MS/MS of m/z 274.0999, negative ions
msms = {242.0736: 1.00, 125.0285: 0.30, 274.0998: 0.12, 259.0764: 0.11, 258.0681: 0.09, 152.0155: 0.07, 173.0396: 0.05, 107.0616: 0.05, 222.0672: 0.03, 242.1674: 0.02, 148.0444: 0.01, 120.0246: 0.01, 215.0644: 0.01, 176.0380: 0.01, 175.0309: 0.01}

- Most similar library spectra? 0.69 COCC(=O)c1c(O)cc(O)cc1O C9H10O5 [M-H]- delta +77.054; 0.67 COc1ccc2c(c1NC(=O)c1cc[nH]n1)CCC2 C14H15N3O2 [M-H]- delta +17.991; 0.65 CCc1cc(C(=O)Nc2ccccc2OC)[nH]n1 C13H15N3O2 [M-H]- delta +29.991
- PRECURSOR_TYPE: [M-H]-
- MONOISOTOPIC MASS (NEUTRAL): 275.1070
- Formulas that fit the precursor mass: C14H14FN3O2 (+0.6 ppm), C16H18ClNO (-1.9 ppm), C9H17F4N3S (-2.7 ppm); 24 CHNOPSFCl formulas within 10 ppm
- Empirical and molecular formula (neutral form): C14H14FN3O2
- Interpreted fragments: 259.0764 C13H10FN3O2-, 258.0681 C13H9FN3O2-, 242.0736 C13H9FN3O-, 152.0155 C7H3FNO2-, 125.0285 C6H4FNO-, 107.0616 C6H7N2-
- Best-matching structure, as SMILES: COc1cc(F)ccc1NC(=O)c1cc(C2CC2)[nH]n1
- Instrument: Bruker timsTOF Pro 2
- Energy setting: stepped 20/40/60 eV
- CCS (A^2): 166.5
